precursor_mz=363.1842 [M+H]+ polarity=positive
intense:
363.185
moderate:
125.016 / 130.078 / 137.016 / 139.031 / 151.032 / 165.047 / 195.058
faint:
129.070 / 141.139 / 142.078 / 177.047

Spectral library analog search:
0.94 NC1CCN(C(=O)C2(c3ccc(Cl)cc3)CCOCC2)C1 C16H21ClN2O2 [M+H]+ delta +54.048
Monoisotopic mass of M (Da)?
362.1761
Possible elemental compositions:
C20H27ClN2O2 (+2.3 ppm), C19H27N2O3P (+2.7 ppm), C13H24ClFN8O (+6.5 ppm), C13H26N6O4S (+9.1 ppm); 61 CHNOPSFCl formulas within 10 ppm
Give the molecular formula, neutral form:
C20H27ClN2O2
In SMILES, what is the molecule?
C1CC2(CCCN(C(=O)C3(c4ccc(Cl)cc4)CCOCC3)C2)CN1
Instrument:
Bruker timsTOF Pro 2
CE:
20/40/60 eV combined
CCS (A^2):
187.8
